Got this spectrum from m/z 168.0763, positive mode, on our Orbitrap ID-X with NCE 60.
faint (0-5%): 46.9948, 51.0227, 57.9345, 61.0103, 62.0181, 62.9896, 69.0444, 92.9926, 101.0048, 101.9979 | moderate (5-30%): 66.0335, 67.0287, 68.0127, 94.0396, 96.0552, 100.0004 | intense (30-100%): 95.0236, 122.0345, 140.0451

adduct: [M+H]+
neutral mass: 167.0695
precursor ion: C7H10N3O2+
fragments: 140.0451 C5H6N3O2+; 122.0345 C5H4N3O+; 95.0236 C4H3N2O+
neutral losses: C2H4 (ethylene) to 140.0451
formula: C7H9N3O2
rdbe: 5
groups: carboxylic acid; aniline nitrogen; pyrazole
smiles: O=C(O)c1cnn2c1NCCC2
